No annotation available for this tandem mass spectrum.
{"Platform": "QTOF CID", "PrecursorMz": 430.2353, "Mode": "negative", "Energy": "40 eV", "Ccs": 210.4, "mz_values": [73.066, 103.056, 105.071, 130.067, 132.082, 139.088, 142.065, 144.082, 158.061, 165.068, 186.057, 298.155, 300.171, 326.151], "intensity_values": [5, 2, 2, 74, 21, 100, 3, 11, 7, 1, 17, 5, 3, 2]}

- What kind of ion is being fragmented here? [M-H]-
- Uncharged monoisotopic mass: 431.2420
- The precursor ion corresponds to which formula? C23H32N3O5-
- Main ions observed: 139.088 C7H11N2O-; 132.082 C9H10N-; 130.067 C9H8N-
- How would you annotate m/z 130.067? C9H8N-
- Which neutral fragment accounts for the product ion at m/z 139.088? C16H21NO4
- Which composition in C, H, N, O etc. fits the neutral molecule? C23H33N3O5
- Calculate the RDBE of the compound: 9
- Does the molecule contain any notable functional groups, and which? amide; alcohol; carbamate; benzene ring; piperidine
- Connectivity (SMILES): CC(C)(C)OC(=O)N1CCCCC1CNC(=O)C(=O)N1CCc2ccccc2C1CO
